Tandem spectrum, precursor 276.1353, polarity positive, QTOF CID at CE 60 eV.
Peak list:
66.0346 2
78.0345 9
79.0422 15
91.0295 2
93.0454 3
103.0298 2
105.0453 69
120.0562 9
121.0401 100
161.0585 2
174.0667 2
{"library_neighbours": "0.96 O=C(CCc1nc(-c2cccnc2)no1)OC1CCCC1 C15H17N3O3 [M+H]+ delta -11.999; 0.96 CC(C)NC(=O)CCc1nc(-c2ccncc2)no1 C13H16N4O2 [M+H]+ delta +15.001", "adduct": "[M+H]+", "formula": "C14H17N3O3", "smiles": "CC(C)(C)OC(=O)CCc1nc(-c2cccnc2)no1"}
